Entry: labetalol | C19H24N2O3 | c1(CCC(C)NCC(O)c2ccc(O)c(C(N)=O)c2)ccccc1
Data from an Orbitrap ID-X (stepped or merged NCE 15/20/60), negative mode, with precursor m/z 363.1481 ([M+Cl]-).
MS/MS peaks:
- s, over 30%: 327.170
- m, 5 to 30%: 41.998 / 149.047 / 175.050 / 176.058
- w, up to 5%: 106.042 / 131.037 / 132.045 / 157.040 / 266.154 / 291.149 / 309.160
